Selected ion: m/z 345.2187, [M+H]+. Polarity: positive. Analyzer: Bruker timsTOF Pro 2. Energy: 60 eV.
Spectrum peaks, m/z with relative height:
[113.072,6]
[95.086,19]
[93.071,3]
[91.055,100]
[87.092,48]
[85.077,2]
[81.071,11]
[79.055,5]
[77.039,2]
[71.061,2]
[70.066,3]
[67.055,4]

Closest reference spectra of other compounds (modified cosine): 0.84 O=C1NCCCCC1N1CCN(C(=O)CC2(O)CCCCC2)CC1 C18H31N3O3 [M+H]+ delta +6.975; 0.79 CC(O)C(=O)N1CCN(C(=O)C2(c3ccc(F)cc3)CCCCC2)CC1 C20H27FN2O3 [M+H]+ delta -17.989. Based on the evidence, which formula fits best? C20H28N2O3. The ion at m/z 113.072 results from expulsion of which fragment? C15H20O2. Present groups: amide; alcohol; benzene ring; piperazine. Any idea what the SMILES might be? O=C(Cc1ccccc1)N1CCN(C(=O)CC2(O)CCCCC2)CC1. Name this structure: 2-(1-hydroxycyclohexyl)-1-[4-(2-phenylacetyl)piperazin-1-yl]ethan-1-one.
